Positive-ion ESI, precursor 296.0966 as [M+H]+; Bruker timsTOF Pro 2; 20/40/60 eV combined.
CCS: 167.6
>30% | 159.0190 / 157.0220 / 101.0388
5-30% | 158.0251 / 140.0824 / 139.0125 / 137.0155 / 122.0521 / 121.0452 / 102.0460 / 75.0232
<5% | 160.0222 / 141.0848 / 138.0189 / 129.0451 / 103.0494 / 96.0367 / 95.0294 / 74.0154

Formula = C14H15ClFN3O
Smiles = CC(NCc1noc(C2CC2)n1)c1ccc(F)cc1Cl
